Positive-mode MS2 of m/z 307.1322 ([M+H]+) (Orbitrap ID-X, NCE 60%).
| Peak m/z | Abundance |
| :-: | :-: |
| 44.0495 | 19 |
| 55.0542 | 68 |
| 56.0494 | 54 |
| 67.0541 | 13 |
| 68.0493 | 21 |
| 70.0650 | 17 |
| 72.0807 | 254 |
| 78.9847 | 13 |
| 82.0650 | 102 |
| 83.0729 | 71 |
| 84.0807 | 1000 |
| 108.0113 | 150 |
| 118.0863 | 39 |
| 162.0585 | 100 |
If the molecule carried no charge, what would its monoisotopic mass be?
306.1249
Formula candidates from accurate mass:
C12H22N2O5S (-0.1 ppm), C15H19ClN4O (+0.6 ppm), C10H19ClF4N4 (+4.9 ppm); 21 CHNOPSFCl formulas within 5 ppm
Provide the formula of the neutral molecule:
C12H22N2O5S
Proposed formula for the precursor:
C12H23N2O5S+
Calculate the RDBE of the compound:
3
Assigned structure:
CCCN(CC(=O)O)C(=O)C1CCN(S(C)(=O)=O)CC1
